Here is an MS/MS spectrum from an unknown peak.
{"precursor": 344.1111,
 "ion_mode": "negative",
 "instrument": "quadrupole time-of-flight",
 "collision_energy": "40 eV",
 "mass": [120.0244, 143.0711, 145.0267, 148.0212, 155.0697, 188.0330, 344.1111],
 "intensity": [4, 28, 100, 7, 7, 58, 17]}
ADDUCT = [M-H]-
FORMULA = C16H18F3NO4
NAME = 2-(oxan-4-yl)-3-{[2-(trifluoromethyl)phenyl]formamido}propanoic acid
SMILES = O=C(NCC(C(=O)O)C1CCOCC1)c1ccccc1C(F)(F)F
